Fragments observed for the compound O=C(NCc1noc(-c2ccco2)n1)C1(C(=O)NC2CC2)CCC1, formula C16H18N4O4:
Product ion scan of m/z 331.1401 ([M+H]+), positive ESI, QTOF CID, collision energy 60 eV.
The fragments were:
TALL [over 30%]: 95.0133	110.0606	82.0660	110.0243	91.0426
MEDIUM [5 to 30%]: 119.0369	80.0501	67.0426	138.0556	94.0295	81.0345	93.0215	84.0453	83.0502	65.0395
SHORT [up to 5%]: 82.0292	67.0554	138.0921	83.0134	106.0288
Ion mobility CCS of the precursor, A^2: 178.0
